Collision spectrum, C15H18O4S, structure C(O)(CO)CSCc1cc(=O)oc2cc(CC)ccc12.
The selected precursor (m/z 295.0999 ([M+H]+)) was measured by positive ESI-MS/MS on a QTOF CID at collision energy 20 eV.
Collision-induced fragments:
**s, > 30 %** 233.063 [C13H13O2S+], 277.090 [C15H17O3S+]
**m, 5–30 %** 159.081 [C11H11O+], 173.097, 191.053 [C11H11OS+], 221.063 [C12H13O2S+], 231.048 [C13H11O2S+], 259.079 [C15H15O2S+]
